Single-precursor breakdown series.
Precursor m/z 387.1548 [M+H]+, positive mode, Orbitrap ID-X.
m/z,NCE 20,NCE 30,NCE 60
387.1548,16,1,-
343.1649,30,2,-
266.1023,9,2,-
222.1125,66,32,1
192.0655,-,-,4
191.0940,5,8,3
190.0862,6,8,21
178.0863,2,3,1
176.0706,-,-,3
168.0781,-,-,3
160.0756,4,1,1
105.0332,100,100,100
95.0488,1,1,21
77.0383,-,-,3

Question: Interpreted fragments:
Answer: 343.1649 C19H23N2O4+; 222.1125 C12H16NO3+; 190.0862 C11H12NO2+; 105.0332 C7H5O+
Question: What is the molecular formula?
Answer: C20H22N2O6
Question: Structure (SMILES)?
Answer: COc1cc(N2CC(CNC(=O)c3ccccc3)OC2=O)cc(OC)c1OC
